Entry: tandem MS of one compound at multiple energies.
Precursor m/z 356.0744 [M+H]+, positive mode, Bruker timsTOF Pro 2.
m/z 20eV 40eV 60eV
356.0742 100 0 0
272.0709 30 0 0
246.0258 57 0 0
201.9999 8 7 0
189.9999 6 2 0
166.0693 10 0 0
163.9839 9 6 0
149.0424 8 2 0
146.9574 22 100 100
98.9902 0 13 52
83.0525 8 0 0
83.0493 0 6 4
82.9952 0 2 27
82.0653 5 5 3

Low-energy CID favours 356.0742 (C14H18N3O4S2+), whereas high-energy CID favours 146.9574 (C4H3O2S2+).
Main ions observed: 272.0709 C10H14N3O4S+, 246.0258 C9H12NO3S2+, 146.9574 C4H3O2S2+, 82.9952 C4H3S+
Chemical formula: C14H17N3O4S2
Report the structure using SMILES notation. O=S(=O)(NCC1CCC(c2nc(C3CC3)no2)O1)c1cccs1
